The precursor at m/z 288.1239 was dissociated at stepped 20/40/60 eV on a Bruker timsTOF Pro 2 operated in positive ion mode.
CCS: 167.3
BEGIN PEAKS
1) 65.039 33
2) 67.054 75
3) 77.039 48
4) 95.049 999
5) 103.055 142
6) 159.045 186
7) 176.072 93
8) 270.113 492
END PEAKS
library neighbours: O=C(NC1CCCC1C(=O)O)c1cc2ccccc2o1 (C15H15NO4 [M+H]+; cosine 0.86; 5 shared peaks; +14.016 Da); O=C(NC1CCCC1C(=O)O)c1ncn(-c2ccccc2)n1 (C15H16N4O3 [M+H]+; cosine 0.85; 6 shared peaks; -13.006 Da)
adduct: [M+H]+
neutral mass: 287.1158
formula: C16H17NO4
fragments: 270.113 C16H16NO3+; 176.072 C10H10NO2+; 159.045 C10H7O2+; 103.055 C8H7+; 95.049 C6H7O+
diagnostic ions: 77.039 = phenyl
rdbe: 9
smiles: Cc1ccc2oc(C(=O)NC3CCCC3C(=O)O)cc2c1
